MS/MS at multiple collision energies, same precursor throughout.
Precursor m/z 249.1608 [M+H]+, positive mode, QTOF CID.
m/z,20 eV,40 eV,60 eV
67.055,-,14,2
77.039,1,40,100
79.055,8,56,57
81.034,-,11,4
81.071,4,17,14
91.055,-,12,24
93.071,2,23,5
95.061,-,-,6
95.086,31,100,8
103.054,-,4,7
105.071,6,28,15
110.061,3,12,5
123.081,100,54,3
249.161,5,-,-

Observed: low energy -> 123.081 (C8H11O+) base peak; high energy -> 77.039 (C6H5+) base peak.
fragments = 123.081 C8H11O+, 110.061 C6H8NO+, 105.071 C8H9+, 95.086 C7H11+, 93.071 C7H9+, 91.055 C7H7+, 81.071 C6H9+, 81.034 C5H5O+
formula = C14H20N2O2
smiles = CCc1onc(C)c1NC(=O)C1CC12CCCC2
